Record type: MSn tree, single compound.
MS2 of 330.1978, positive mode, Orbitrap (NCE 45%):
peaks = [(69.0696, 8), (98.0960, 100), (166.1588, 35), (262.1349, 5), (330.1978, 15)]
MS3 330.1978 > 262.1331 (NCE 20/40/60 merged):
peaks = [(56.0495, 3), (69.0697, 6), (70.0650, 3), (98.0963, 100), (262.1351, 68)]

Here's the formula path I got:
C19H25FN3O+ -(C2H9FO)-> C17H16N3+
What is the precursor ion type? [M+H]+. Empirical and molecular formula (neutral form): C19H24FN3O. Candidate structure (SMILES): O=c1c2ccc(F)cc2ncn1CC1CCN(C2CCCC2)CC1.
